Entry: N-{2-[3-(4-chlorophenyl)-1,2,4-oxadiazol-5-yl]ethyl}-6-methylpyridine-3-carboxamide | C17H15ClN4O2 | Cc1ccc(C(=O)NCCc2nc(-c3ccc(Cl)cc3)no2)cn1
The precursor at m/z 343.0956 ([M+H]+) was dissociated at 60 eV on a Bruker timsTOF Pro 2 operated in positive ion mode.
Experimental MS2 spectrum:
mass=65.0387;height=83|mass=92.0500;height=1000 <C6H6N+>|mass=94.0649;height=109 <C6H8N+>|mass=106.0655;height=35|mass=107.0736;height=84|mass=119.0612;height=31 <C7H7N2+>|mass=120.0450;height=291 <C7H6NO+>|mass=121.0772;height=70|mass=122.0607;height=52 <C7H8NO+>|mass=131.0607;height=23 <C8H7N2+>
mass=137.0719;height=29|mass=149.0716;height=98 <C8H9N2O+>
CCS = 180.1
